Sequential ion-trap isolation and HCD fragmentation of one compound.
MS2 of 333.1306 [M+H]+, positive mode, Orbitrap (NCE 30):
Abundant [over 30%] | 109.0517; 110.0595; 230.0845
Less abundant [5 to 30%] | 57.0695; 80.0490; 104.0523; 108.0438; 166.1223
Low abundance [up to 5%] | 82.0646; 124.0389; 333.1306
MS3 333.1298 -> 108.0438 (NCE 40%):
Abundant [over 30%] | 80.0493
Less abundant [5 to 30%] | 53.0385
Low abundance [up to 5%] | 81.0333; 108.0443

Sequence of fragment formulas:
C14H25N2O3S2+ -(C8H19NO2S2)-> C6H6NO+
formula	C14H24N2O3S2
smiles	CC(C)CS(=O)(=O)NCC(c1ccoc1)N1CCSCC1
